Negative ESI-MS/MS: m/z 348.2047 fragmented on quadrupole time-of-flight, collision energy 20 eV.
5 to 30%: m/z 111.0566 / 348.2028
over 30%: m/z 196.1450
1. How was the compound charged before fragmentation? [M-H]-
2. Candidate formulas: C14H28FN5O4 (-1.6 ppm), C17H27N5O3 (+1.7 ppm), C14H31N5O3S (-8.0 ppm); 19 CHNOPSFCl formulas within 10 ppm
3. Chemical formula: C17H27N5O3
4. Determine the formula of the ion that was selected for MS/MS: C17H26N5O3-
5. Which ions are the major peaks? 196.1450 C10H18N3O-; 111.0566 C5H7N2O-
6. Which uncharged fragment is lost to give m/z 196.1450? C7H8N2O2
7. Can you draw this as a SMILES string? CCc1ncc(CNC(=O)N2CCN(C(=O)N3CCCCC3)CC2)o1
